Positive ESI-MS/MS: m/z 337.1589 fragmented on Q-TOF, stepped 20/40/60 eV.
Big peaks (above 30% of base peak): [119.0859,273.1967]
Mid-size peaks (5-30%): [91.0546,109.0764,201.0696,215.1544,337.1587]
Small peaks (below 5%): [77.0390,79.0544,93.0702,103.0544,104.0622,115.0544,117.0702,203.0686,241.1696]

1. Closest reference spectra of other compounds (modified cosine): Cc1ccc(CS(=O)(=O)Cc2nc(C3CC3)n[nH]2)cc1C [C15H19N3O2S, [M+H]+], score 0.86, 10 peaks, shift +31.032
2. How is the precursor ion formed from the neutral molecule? [M+H]+
3. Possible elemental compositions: C17H24N2O3S (+2.6 ppm), C14H23ClF2N4O (-3.6 ppm), C16H27Cl2FN2 (-5.7 ppm), C19H25ClO3 (+7.1 ppm); 50 CHNOPSFCl formulas within 10 ppm
4. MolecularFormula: C17H24N2O3S
5. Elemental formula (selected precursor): C17H25N2O3S+
6. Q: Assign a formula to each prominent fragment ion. 119.0859 C9H11+, 117.0702 C9H9+, 109.0764 C6H9N2+, 104.0622 C8H8+, 103.0544 C8H7+, 91.0546 C7H7+, 77.0390 C6H5+
7. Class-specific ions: 91.0546 = benzyl/tropylium; 77.0390 = phenyl
8. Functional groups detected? sulfone, methoxy, benzene ring, imidazole
9. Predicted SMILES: COCCn1c(S(=O)(=O)Cc2cc(C)cc(C)c2)nc(C)c1C
